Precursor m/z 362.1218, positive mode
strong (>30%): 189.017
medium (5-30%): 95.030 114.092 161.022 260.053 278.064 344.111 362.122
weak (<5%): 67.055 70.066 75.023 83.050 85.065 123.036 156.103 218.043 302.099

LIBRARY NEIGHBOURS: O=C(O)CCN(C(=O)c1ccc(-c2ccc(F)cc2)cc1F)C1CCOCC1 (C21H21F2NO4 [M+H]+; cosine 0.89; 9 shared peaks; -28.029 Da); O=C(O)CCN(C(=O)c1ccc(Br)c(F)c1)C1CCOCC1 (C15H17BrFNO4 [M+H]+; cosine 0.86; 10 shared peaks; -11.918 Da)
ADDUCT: [M+H]+
FORMULA: C16H18F3NO5
NAME: 3-[N-(oxan-4-yl)-1-[4-(trifluoromethoxy)phenyl]formamido]propanoic acid
SMILES: O(c1ccc(C(=O)N(CCC(=O)O)C2CCOCC2)cc1)C(F)(F)F
INSTRUMENT: Bruker timsTOF Pro 2
COLLISION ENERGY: stepped 20/40/60 eV
CCS: 178.5
